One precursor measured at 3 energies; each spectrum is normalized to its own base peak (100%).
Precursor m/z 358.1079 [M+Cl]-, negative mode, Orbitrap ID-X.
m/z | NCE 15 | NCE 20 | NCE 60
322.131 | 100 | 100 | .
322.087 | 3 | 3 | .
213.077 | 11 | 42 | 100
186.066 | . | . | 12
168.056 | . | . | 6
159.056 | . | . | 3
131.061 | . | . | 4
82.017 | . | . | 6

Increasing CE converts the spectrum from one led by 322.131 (C17H16N5O2-) to one led by 213.077 (C11H9N4O-).
1. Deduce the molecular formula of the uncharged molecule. C17H17N5O2
2. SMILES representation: Cc1noc(C)c1CN1CC(O)=C(c2nc3ccccc3[nH]2)C1=N
